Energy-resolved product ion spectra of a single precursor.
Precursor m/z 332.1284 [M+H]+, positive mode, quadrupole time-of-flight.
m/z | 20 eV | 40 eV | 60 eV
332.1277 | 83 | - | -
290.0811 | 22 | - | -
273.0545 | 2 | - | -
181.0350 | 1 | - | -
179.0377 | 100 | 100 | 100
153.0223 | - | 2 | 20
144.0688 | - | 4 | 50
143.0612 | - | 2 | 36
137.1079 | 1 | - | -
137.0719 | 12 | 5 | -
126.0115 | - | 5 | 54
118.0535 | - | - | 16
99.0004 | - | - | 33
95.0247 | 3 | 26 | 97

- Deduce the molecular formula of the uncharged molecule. C16H18ClN5O
- Identify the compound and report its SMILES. CC(NC(=O)c1ccnn1C(C)C)c1nc2cc(Cl)ccc2[nH]1
- So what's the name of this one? N-[1-(5-chloro-1H-1,3-benzodiazol-2-yl)ethyl]-1-(propan-2-yl)-1H-pyrazole-5-carboxamide
